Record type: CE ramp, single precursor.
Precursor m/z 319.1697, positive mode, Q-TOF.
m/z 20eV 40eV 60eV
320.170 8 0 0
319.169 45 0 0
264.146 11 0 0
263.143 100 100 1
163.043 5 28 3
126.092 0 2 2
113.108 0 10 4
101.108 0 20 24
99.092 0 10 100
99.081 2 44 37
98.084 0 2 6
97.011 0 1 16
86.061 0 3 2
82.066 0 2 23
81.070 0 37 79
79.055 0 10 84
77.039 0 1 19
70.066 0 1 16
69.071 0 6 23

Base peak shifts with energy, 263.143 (C11H23N2O3S+) first, then 99.092 (C5H11N2+) at the top of the ramp.
adduct: [M+H]+
fragments: 263.143 C11H23N2O3S+; 163.043 C6H11O3S+; 101.108 C5H13N2+; 99.092 C5H11N2+; 99.081 C6H11O+; 97.011 C5H5S+; 82.066 C5H8N+; 81.070 C6H9+
formula: C14H26N2O4S
smiles: CCC(=O)N1CCCN(S(=O)(=O)CC2CCOCC2)CC1
